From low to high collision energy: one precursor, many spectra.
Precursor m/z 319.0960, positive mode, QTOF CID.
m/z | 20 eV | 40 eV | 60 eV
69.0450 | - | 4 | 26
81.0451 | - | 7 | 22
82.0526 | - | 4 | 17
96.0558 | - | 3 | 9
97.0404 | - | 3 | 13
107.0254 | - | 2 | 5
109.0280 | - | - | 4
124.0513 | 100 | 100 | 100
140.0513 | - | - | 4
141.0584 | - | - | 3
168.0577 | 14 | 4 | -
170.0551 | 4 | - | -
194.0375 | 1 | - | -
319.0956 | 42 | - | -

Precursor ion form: [M+H]+. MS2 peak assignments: 168.0577 C9H11ClN+; 124.0513 C5H6N3O+; 97.0404 C4H5N2O+; 82.0526 C4H6N2+; 81.0451 C4H5N2+; 69.0450 C3H5N2+. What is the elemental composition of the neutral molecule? C15H15ClN4O2. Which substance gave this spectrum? 2-(7-chloro-1,2,3,4-tetrahydroisoquinolin-2-yl)-N-(1-methyl-1H-pyrazol-4-yl)-2-oxoacetamide. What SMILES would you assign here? c12cc(Cl)ccc1CCN(C(=O)C(=O)Nc1cnn(C)c1)C2.
